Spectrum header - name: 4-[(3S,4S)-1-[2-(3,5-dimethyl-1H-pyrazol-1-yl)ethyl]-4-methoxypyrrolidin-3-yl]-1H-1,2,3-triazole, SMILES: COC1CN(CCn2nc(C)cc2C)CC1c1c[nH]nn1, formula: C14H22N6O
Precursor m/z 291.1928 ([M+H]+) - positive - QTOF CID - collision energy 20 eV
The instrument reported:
291.194 100 = C14H23N6O+
195.125 90 = C9H15N4O+
205.146 10
167.119 7
135.092 7 = C8H11N2+
152.119 7 = C8H14N3+
109.077 4 = C6H9N2+
123.093 3 = C7H11N2+
118.066 3
97.077 3 = C5H9N2+
150.093 3
108.069 2 = C6H8N2+
